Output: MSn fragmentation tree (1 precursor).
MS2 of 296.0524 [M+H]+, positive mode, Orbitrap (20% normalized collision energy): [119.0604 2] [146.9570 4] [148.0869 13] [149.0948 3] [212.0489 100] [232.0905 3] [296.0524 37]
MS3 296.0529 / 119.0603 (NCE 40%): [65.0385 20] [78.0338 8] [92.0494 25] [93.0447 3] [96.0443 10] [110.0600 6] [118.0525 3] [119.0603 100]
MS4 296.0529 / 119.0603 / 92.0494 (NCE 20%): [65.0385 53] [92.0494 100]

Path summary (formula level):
C12H14N3O2S2+, minus C5H7NO2S2 gives C7H7N2+, minus CHN gives C6H6N+
Q: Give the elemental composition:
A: C12H13N3O2S2
Q: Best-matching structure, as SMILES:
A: O=S(=O)(c1cccs1)N1CCC(c2cnccn2)C1
